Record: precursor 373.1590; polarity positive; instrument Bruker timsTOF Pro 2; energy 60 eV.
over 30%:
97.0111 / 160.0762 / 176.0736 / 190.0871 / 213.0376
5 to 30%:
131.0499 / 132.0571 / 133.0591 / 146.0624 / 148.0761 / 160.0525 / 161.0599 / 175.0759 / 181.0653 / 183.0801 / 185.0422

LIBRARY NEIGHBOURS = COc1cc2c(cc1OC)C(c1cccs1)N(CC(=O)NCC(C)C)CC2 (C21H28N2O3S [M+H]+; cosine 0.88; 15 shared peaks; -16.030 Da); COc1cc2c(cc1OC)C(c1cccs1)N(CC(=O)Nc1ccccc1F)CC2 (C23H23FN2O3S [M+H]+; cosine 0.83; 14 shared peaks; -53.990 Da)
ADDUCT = [M+H]+
NEUTRAL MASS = 372.1508
FORMULA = C20H24N2O3S
FRAGMENTS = 213.0376 C13H9OS+; 190.0871 C11H12NO2+; 160.0762 C10H10NO+; 148.0761 C9H10NO+; 97.0111 C5H5S+
SMILES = C=CCNC(=O)CN1CCc2cc(OC)c(OC)cc2C1c1cccs1
